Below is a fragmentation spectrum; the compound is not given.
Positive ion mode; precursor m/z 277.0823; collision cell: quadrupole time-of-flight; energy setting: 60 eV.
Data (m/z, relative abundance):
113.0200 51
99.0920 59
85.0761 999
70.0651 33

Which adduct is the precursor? [M+H]+
Neutral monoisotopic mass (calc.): 276.0744
What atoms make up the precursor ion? C11H15F2N2O2S+
Interpreted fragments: 113.0200 C6H3F2+, 99.0920 C5H11N2+, 85.0761 C4H9N2+, 70.0651 C4H8N+
m/z 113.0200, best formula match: C6H3F2+
Going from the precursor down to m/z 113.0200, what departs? C5H12N2O2S
Candidate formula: C11H14F2N2O2S
What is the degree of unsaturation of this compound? 5
Groups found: secondary amine; sulfonamide; benzene ring; piperazine; aryl fluoride
Structure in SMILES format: CC1CN(S(=O)(=O)c2ccc(F)cc2F)CCN1
